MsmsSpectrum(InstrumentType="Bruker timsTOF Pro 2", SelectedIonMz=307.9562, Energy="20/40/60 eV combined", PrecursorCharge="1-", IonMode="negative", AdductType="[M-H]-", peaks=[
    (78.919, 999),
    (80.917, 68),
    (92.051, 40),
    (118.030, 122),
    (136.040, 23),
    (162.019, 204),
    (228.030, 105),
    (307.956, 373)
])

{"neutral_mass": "308.9637", "fragments": "228.030 C12H6NO4-; 162.019 C8H4NO3-; 118.030 C7H4NO-; 92.051 C6H6N-; 78.919 Br-", "neutral_losses": "BrH (hydrogen bromide) to 228.030", "formula": "C12H8BrNO4", "rdbe": "9", "groups": "carboxylic acid, amide, benzene ring, furan, aryl bromide", "smiles": "c1(Br)ccc(C(=O)Nc2ccc(C(=O)O)cc2)o1", "name": "4-(5-bromofuran-2-amido)benzoic acid"}
